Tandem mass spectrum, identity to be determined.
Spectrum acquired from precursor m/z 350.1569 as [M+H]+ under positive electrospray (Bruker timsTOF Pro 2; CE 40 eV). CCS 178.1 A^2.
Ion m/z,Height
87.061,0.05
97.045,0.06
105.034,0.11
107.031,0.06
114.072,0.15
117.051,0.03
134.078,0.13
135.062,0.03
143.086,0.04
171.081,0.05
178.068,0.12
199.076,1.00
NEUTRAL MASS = 349.1489
PRECURSOR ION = C19H22F2NO3+
FRAGMENTS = 199.076 C13H11O2+; 134.078 C6H10F2N+; 114.072 C6H9FN+
FORMULA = C19H21F2NO3
RDBE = 9
GROUPS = amide; alcohol; benzene ring; piperidine; furan
SMILES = Cc1oc(-c2ccccc2)c(C(=O)N2CCC(O)(C(F)F)CC2)c1C
